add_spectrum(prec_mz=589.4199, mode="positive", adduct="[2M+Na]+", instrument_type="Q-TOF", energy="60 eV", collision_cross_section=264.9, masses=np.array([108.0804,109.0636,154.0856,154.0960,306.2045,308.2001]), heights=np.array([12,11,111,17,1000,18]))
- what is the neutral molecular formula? C16H29NO3
- Assign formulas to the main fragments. 306.2045 C16H29NNaO3+; 154.0856 C8H12NO2+
- Suggested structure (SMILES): CC(C)CC(NC(=O)C1CCC(C(C)C)CC1)C(=O)O
